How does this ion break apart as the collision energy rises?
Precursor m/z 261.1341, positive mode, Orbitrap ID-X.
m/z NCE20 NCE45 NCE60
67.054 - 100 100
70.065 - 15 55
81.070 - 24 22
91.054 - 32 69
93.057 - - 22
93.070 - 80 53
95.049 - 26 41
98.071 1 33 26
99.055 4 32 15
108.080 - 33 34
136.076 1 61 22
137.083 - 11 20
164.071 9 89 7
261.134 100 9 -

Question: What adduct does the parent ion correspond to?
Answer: [M+H]+
Question: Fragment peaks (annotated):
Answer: 164.071 C9H10NO2+, 136.076 C8H10NO+, 108.080 C7H10N+, 98.071 C4H8N3+, 93.057 C6H7N+
Question: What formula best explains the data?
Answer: C13H16N4O2
Question: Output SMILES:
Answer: CC(C)c1cc(C(=O)Nc2ccnn2C)cc(=O)[nH]1
